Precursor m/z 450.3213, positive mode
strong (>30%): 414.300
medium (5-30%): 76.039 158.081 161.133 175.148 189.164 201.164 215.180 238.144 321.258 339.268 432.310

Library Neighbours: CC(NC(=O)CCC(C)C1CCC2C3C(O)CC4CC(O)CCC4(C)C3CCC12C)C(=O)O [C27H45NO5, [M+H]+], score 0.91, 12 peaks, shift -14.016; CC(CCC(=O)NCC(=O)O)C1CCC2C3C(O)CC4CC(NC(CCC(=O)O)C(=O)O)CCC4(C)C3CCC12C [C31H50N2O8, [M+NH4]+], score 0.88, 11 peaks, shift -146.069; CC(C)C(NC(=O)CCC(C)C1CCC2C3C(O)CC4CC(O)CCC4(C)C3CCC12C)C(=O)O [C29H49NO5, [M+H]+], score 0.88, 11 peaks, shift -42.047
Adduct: [M+H]+
Formula: C26H43NO5
Class: Lipids and lipid-like molecules > Steroids and steroid derivatives > Bile acids, alcohols and derivatives
Np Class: Terpenoids > Steroids > Cholane steroids
Smiles: CC(CCC(=O)NCC(=O)O)C1CCC2C3C(O)CC4CC(O)CCC4(C)C3CCC12C
Reported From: Homo sapiens
Instrument: Orbitrap ID-X
Collision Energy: 20% (normalized)
